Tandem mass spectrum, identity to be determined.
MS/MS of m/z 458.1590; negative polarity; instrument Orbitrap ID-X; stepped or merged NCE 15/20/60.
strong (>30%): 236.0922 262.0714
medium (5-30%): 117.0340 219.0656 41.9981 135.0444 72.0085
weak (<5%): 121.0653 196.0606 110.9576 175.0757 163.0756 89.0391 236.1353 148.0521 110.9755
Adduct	[M-H]-
Precursor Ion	C27H24NO6-
Formula	C27H25NO6
Rdbe	16
Groups	carboxylic acid; carbamate; benzene ring
Name	Fmoc-DOPA(acetonide)-OH
Smiles	c1c(CC(NC(=O)OCC2c3ccccc3-c3ccccc32)C(=O)O)ccc2c1OC(C)(C)O2
